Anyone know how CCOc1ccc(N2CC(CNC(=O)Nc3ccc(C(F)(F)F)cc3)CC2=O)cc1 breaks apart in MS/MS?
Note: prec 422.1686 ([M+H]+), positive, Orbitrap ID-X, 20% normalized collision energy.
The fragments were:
261.1236   1.000 | 235.1444   0.675 | 422.1691   0.403 | 162.0522   0.056 | 168.0253   0.022
